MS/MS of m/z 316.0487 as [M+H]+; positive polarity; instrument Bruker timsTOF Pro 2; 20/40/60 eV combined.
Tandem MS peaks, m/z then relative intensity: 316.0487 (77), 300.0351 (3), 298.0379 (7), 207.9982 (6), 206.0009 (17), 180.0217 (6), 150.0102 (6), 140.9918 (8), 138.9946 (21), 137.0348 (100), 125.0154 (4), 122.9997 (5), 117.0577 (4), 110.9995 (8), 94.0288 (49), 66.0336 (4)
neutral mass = 315.0411
precursor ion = C15H11ClN3O3+
fragments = 298.0379 C15H9ClN3O2+; 206.0009 C10H5ClNO2+; 137.0348 C6H5N2O2+; 110.9995 C6H4Cl+; 94.0288 C5H4NO+
diagnostic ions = 125.0154 = chlorobenzyl
formula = C15H10ClN3O3
rdbe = 12
smiles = O=C(Nc1ncccc1O)c1cc(-c2ccccc2Cl)on1
